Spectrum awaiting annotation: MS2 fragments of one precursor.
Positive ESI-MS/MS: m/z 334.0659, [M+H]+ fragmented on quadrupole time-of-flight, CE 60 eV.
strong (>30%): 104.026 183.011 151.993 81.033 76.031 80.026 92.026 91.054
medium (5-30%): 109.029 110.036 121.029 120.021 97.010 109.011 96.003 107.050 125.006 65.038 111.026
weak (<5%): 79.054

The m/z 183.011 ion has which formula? C8H7O3S+
Q: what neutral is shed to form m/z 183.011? C7H6FN3
Suggest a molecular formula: C15H12FN3O3S
Unsaturation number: 11
Which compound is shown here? N-(6-fluoro-1H-1,3-benzodiazol-2-yl)-2-methanesulfonylbenzamide
Structure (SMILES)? CS(=O)(=O)c1ccccc1C(=O)Nc1nc2ccc(F)cc2[nH]1
